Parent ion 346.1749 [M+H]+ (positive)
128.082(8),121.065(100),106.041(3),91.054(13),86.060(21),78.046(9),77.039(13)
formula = C18H23N3O4
rdbe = 9
smiles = c1cc(CC(=O)N2CCOC(c3noc(C(C)C)n3)C2)ccc1OC
instrument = Bruker timsTOF Pro 2
collision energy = 60 eV
ccs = 183.9
